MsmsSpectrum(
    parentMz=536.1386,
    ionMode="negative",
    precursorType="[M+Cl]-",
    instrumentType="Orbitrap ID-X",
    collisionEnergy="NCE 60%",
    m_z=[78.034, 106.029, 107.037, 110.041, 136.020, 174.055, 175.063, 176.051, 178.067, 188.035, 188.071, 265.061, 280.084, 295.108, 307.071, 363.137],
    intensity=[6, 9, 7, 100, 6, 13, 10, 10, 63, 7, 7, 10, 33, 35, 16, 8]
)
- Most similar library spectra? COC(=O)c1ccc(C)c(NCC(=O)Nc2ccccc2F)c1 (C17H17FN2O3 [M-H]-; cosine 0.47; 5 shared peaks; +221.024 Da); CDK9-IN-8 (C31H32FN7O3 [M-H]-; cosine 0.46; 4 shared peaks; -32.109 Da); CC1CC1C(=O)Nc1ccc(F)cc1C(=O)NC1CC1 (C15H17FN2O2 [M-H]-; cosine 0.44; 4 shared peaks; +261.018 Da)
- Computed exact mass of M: 501.1700
- So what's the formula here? C28H24FN3O5
- Can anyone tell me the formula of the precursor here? C28H24ClFN3O5-
- Fragment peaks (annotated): 295.108 C17H15N2O3-; 265.061 C15H9N2O3-; 188.071 C11H10NO2-; 188.035 C10H6NO3-; 178.067 C10H9FNO-; 174.055 C10H8NO2-; 110.041 C6H5FN-; 106.029 C6H4NO-
- Rings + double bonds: 18
- What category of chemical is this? Organic oxygen compounds > Organooxygen compounds > Ethers
- Inferred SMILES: COc1cc2nccc(Oc3ccc(NC(=O)C4(C(=O)Nc5ccc(F)cc5)CC4)cc3)c2cc1OC
- Record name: Cabozantinib
